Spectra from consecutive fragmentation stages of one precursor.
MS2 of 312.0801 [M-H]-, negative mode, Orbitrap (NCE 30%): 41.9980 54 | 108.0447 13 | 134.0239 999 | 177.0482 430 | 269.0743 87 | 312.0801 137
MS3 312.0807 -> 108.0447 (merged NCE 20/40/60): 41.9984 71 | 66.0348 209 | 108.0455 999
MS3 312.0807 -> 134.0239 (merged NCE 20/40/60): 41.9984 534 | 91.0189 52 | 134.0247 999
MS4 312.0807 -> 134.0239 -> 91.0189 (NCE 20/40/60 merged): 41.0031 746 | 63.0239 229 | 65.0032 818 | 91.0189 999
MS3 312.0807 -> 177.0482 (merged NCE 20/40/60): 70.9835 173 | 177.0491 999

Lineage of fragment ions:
C16H14N3O2S- -(C10H8N2OS)-> C6H6NO-
C16H14N3O2S- -(C9H10N2S)-> C7H4NO2- -(CHNO)-> C6H3O-
C16H14N3O2S- -(C7H5NO2)-> C9H9N2S-
Determine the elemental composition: C16H15N3O2S
Tentative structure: Cc1cc(C)c2c(N)c(C(=O)Nc3cccc(O)c3)sc2n1
